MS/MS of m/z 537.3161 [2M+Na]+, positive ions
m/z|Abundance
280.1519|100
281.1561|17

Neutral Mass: 257.1627
Formula: C13H23NO4
Instrument: Bruker timsTOF Pro 2
Collision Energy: 20 eV
Ccs: 242.2
